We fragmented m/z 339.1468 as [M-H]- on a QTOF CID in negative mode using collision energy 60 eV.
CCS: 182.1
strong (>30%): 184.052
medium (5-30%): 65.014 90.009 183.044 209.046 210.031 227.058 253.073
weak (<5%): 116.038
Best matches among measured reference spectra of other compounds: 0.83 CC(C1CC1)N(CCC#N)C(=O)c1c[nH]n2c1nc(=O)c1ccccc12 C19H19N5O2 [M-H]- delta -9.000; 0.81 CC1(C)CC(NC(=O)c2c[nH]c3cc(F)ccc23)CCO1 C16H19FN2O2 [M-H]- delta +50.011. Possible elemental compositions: C13H23F3N4OS (-1.1 ppm), C18H20N4O3 (+1.6 ppm), C15H24ClF3N2O (+3.4 ppm); 50 CHNOPSFCl formulas within 10 ppm. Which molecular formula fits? C18H20N4O3. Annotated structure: CC(CC1(O)CCC1)NC(=O)c1c[nH]n2c1nc(=O)c1ccccc12. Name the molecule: N-[1-(1-hydroxycyclobutyl)propan-2-yl]-5-oxo-1H,5H-pyrazolo[1,5-a]quinazoline-3-carboxamide.
